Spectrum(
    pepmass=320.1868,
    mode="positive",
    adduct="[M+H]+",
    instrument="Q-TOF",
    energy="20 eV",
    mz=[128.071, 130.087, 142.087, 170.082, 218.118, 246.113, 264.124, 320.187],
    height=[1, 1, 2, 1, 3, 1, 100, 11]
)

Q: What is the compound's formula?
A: C18H25NO4
Q: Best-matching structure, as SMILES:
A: CC(C)(C)c1ccccc1OCC(=O)N1CCC(C(=O)O)CC1
